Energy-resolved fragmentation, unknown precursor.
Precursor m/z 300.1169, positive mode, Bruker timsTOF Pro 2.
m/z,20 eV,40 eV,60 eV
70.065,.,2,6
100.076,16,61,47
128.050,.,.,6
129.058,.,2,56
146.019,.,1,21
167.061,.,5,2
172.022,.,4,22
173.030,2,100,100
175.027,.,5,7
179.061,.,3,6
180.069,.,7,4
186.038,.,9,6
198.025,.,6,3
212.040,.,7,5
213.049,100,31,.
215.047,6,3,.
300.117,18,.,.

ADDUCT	[M+H]+
FORMULA	C16H17N3OS
SMILES	c1ccc2c(-c3csc(CN4CCOCC4)n3)c[nH]c2c1
